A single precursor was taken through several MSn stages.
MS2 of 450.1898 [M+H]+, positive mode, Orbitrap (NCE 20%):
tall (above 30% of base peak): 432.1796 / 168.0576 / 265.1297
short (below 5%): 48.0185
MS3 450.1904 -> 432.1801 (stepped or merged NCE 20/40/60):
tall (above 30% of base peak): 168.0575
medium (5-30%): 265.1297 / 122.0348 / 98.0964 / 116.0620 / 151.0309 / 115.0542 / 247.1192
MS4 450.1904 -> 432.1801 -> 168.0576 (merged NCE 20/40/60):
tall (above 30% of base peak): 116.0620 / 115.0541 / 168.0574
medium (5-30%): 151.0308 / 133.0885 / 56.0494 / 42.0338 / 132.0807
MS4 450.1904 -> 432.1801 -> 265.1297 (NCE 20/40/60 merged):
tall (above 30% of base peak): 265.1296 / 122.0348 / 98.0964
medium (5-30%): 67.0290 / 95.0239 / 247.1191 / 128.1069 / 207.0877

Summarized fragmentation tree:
C21H29ClN5O4+ -(H2O)-> C21H27ClN5O3+ -(C12H16N4O3)-> C9H11ClN+
C21H29ClN5O4+ -(H2O)-> C21H27ClN5O3+ -(C9H10ClN)-> C12H17N4O3+
1. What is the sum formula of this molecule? C21H28ClN5O4
2. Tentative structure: CC1CN(C(=O)Cn2cc(NC(=O)NCC(C)(O)c3cccc(Cl)c3)cn2)CC(C)O1
